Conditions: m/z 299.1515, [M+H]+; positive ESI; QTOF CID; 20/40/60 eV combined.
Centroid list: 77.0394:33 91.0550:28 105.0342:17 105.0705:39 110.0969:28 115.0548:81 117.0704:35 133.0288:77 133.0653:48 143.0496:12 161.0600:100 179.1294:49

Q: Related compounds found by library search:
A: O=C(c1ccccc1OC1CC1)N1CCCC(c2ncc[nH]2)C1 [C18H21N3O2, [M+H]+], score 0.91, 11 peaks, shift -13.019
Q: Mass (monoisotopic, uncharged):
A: 298.1430
Q: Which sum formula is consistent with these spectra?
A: C16H18N4O2
Q: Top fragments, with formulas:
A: 161.0600 C10H9O2+; 133.0653 C9H9O+; 133.0288 C8H5O2+; 117.0704 C9H9+; 115.0548 C9H7+; 105.0705 C8H9+; 91.0550 C7H7+; 77.0394 C6H5+
Q: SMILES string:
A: c1ccc(C(=O)N2CCC(n3cncn3)C2)c(OC2CC2)c1
